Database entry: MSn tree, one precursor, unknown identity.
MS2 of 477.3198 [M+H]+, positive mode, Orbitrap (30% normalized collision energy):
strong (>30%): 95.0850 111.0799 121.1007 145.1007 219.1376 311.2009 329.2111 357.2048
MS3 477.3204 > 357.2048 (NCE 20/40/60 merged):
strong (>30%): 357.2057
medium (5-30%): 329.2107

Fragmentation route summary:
C28H45O6+ -(C6H16O2)-> C22H29O4+
- Empirical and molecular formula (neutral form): C28H44O6
- Ontology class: Lipids and lipid-like molecules > Steroids and steroid derivatives > Bile acids, alcohols and derivatives
- Name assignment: Ergosta-7,24(28)-dien-6-one, 2,3,14,20,22-pentahydroxy-, (2beta,3beta,5beta,22R)-
- Top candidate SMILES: C=C(CC(O)C(C)(O)C1CCC2(O)C3=CC(=O)C4CC(O)C(O)CC4(C)C3CCC12C)C(C)C
